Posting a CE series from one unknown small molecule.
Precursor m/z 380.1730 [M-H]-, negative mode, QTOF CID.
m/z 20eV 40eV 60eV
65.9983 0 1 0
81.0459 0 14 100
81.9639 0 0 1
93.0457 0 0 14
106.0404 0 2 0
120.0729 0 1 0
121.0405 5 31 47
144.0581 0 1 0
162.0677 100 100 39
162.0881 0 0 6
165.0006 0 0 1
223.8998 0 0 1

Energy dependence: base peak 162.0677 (C8H8N3O-) at low CE -> 81.0459 (C4H5N2-) at high CE.
For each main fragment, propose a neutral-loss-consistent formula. 162.0677 C8H8N3O-; 93.0457 C5H5N2-; 81.0459 C4H5N2-. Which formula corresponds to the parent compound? C20H23N5O3. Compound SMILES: Cc1cnn(Cc2cc(C(=O)Nc3ccccc3N3CCC(O)CC3)no2)c1.
